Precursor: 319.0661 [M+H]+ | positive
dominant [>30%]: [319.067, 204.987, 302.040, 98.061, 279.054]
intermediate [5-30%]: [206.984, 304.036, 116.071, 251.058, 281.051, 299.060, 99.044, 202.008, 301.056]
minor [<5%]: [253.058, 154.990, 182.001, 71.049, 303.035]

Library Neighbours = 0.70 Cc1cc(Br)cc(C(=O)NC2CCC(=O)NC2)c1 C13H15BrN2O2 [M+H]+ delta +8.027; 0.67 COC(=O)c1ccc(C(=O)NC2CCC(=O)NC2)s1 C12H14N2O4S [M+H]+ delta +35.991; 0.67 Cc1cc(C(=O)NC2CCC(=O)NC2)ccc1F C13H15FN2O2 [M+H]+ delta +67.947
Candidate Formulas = C14H17ClFO3P (+0.1 ppm), C12H14O10 (+0.4 ppm), C13H13ClF2N2O3 (+1.7 ppm), C11H15ClF4N2S (+2.4 ppm), C11H17F3O3S2 (+5.4 ppm); 75 CHNOPSFCl formulas within 10 ppm
Formula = C13H13ClF2N2O3
Fragments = 302.040 C13H11ClF2NO3+, 299.060 C13H13ClFN2O3+, 279.054 C13H12ClN2O3+, 251.058 C12H12ClN2O2+, 204.987 C8H4ClF2O2+, 98.061 C5H8NO+
Smiles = O=C1CCC(NC(=O)c2cc(Cl)ccc2OC(F)F)CN1
Name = 5-chloro-2-(difluoromethoxy)-N-(6-oxopiperidin-3-yl)benzamide
Instrument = Bruker timsTOF Pro 2
Collision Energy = 20 eV
Ccs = 169.9
